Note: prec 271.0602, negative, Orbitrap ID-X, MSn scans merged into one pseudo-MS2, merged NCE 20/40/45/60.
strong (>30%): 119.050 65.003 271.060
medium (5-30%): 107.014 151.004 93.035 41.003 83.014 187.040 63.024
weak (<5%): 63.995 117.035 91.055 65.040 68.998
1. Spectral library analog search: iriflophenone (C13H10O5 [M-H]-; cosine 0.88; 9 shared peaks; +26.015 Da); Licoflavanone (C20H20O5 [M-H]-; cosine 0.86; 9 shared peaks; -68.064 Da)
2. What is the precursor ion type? [M-H]-
3. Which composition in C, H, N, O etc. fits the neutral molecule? C15H12O5
4. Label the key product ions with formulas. 151.004 C7H3O4-, 119.050 C8H7O-, 107.014 C6H3O2-
5. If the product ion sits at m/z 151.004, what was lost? C8H8O
6. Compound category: Phenylpropanoids and polyketides > Linear 1,3-diarylpropanoids
7. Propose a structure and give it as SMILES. O=C(C=Cc1ccc(O)cc1)c1c(O)cc(O)cc1O
8. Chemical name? naringenin chalcone
9. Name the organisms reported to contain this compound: Streptomyces venezuelae, Salvia xalapensis, Salvia leucantha and 10 more
